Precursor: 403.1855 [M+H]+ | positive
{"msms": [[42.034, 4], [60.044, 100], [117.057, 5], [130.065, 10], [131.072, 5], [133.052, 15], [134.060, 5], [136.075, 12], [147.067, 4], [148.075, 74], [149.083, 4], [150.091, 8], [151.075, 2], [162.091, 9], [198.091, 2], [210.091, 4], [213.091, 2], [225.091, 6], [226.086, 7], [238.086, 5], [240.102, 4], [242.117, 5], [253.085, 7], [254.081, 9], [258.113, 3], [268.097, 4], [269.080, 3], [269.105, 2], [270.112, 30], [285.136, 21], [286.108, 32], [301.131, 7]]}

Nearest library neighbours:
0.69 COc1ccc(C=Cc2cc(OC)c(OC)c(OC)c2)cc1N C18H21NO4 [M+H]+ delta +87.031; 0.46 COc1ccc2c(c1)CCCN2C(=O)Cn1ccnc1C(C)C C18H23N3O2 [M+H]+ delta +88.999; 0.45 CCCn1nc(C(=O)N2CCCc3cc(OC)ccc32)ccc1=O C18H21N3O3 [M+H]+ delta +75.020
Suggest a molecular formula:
C21H26N2O6
Main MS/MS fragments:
270.112 C16H16NO3+; 148.075 C9H10NO+; 60.044 C2H6NO+
Resolved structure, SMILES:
COc1ccc(C=Cc2cc(OC)c(OC)c(OC)c2)cc1NC(=O)C(N)CO
What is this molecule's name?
Ombrabulin
Instrument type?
Orbitrap ID-X
CE:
NCE 60%
